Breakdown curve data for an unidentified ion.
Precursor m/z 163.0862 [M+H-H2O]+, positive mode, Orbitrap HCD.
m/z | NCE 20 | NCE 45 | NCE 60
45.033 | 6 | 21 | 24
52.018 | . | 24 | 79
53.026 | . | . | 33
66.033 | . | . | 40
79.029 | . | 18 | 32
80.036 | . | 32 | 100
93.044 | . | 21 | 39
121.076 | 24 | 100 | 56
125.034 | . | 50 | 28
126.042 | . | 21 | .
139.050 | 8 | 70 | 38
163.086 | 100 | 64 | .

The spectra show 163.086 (C9H11N2O+) as the strongest signal at low energy, with 80.036 (C4H4N2+) taking its place at high energy.
Annotate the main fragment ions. 121.076 C7H9N2+, 93.044 C5H5N2+, 80.036 C4H4N2+, 79.029 C4H3N2+
Give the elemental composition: C9H12N2O2
Any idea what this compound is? 5-Methyl-5H,6H,7H,8H-imidazo[1,2-a]pyridine-2-carboxylic acid
Give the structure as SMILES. CC1CCCc2nc(C(=O)O)cn21
